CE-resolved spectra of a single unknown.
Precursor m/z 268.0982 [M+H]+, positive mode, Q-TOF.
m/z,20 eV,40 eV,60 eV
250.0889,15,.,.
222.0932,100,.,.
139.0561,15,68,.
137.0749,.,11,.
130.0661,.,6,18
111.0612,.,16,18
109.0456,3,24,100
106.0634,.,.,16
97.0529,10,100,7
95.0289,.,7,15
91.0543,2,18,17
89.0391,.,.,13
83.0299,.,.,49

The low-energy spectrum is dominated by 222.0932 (C12H13FNO2+), the high-energy spectrum by 109.0456 (C7H6F+).
FRAGMENTS	250.0889 C13H13FNO3+; 222.0932 C12H13FNO2+; 139.0561 C8H8FO+; 111.0612 C7H8F+; 109.0456 C7H6F+; 97.0529 C5H7NO+; 95.0289 C6H4F+; 91.0543 C7H7+
FORMULA	C13H14FNO4
SMILES	Cc1ccc(F)c(OCC(=O)NC2(C(=O)O)CC2)c1
